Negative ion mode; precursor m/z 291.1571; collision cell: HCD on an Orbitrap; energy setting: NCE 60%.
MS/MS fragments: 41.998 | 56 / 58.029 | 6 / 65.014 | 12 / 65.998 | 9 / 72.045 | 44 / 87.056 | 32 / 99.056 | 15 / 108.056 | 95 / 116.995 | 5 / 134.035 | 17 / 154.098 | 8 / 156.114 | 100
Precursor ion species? [M-H]-
Which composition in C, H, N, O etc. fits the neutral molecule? C13H20N6O2
Tentative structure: CNC(=O)CN1CCN(C(=O)Nc2ccnnc2C)CC1
